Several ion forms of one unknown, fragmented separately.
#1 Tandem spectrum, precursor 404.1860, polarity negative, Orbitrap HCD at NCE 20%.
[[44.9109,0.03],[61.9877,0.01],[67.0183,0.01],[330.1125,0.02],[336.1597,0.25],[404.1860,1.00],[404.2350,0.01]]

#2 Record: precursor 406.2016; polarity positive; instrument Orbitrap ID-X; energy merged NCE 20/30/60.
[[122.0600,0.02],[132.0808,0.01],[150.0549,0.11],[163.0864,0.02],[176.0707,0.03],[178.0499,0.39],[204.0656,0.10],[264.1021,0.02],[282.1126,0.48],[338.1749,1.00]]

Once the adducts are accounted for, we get 405.1933 from 404.1860 as [M-H]-; 405.1943 from 406.2016 as [M+H]+.
formula	C25H27NO4
fragments	from the [M+H]+ precursor, 338.1749 C21H24NO3+; 282.1126 C17H16NO3+; 204.0656 C11H10NO3+; 178.0499 C9H8NO3+; 150.0549 C8H8NO2+
smiles	CCCCOC(=O)C1=C(C)NC2=C(C(=O)CC(c3ccccc3)C2)C1c1ccco1
